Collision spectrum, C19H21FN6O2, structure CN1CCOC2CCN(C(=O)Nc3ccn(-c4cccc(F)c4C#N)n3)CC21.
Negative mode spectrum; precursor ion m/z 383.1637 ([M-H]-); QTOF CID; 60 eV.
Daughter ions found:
108.021:5 135.036:72 136.019:36 136.023:7 156.022:11 156.026:29 164.022:10 164.026:6 164.062:2 184.031:100 186.123:3 200.050:48 227.036:14
